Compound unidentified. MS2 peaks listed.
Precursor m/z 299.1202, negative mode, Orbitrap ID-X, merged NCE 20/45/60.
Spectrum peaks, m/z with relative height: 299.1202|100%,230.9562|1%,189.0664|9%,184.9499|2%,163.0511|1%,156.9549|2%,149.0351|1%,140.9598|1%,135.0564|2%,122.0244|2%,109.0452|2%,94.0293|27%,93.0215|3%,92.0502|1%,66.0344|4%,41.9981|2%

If [M-H]- is correct, the neutral compound is 299.1202 + 1.0073 = 300.1275 Da.
Mass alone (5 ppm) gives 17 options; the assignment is C17H17FN2O2, error +0.2 ppm, RDBE 10.
Given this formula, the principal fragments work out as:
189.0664 C10H9N2O2-, loss of C7H7F
94.0293 C5H4NO-, loss of C12H12FNO
66.0344 C4H4N-, loss of C13H12FNO2
Substructures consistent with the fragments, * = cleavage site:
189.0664 *C1CCN(C(=O)c2cc[nH]c(=O)c2)C1
94.0293 *c1cc[nH]c(=O)c1
66.0344 *C1CCN(*)C1
In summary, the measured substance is O=C(c1cc[nH]c(=O)c1)N1CCC(Cc2ccc(F)cc2)C1, of composition C17H17FN2O2.
